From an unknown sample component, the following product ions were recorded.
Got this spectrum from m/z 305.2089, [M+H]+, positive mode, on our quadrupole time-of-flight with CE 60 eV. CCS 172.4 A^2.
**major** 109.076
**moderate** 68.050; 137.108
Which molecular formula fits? C15H24N6O. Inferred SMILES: CCn1nc(C)c(CN2CCOC(c3nc(C)n[nH]3)C2)c1C.
